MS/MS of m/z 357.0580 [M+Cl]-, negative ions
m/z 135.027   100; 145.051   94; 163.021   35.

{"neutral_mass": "322.0888", "candidate_formulas": "C16H16ClFN2O2 (+0.5 ppm), C17H14N4OS (-0.7 ppm), C11H16ClF5N2O (+4.6 ppm); 33 CHNOPSFCl formulas within 5 ppm", "formula": "C17H14N4OS", "groups": "pyridine, furan, thiophene, pyrimidine", "smiles": "c1coc(C(CNc2ncnc3ncccc23)c2ccsc2)c1", "instrument": "Orbitrap ID-X", "collision_energy": "60% (normalized)"}
